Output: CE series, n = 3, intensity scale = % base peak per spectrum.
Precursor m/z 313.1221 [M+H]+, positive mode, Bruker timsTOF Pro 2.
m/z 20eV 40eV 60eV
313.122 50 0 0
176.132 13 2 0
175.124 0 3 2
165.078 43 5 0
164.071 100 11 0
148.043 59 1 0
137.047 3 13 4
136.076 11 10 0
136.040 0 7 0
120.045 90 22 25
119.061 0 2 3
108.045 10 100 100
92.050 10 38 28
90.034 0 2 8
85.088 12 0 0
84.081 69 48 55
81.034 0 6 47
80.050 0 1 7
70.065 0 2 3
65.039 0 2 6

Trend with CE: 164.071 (C9H10NO2+) dominant early, 108.045 (C6H6NO+) dominant late.
Question: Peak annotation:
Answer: 164.071 C9H10NO2+; 148.043 C5H10NO2S+; 137.047 C7H7NO2+; 136.076 C8H10NO+; 120.045 C7H6NO+; 108.045 C6H6NO+; 92.050 C6H6N+; 84.081 C5H10N+
Question: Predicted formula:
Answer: C14H20N2O4S
Question: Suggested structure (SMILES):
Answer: CCOC(=O)c1ccc(NS(=O)(=O)N2CCCCC2)cc1
